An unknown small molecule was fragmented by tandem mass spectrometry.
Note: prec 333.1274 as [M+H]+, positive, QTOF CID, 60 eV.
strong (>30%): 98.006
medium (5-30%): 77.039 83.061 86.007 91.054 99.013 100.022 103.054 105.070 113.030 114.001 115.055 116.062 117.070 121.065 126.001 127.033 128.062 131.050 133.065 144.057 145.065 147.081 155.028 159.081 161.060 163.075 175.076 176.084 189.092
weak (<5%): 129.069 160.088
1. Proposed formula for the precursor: C17H21N2O3S+
2. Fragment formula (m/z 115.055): C9H7+
3. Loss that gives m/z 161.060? C7H12N2OS
4. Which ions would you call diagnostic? 91.054 = benzyl/tropylium
5. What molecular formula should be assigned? C17H20N2O3S
6. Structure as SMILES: O(C)c1cc(CC2CN(C(=O)c3cnc(C)s3)C2)cc(OC)c1
